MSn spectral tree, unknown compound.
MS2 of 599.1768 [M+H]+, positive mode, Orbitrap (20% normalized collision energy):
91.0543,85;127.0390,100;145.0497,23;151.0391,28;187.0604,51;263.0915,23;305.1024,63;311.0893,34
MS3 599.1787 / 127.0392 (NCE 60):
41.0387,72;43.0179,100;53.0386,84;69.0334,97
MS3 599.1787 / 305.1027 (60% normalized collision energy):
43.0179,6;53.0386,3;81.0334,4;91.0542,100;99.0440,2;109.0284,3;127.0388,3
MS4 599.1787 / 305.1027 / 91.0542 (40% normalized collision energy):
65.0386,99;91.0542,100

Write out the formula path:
C30H31O13+, minus C24H24O10 gives C6H7O3+
C30H31O13+, minus C14H14O7 gives C16H17O6+, minus C9H10O6 gives C7H7+
FORMULA	C30H30O13
SMILES	O=C1C=CC(O)(CC(=O)OCC2OC(OC(=O)CC3(O)C=CC(=O)C=C3)C(OC(=O)Cc3ccccc3)C(O)C2O)C=C1
NAME	Jacaglabroside b
REPORTED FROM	Jacaranda glabra
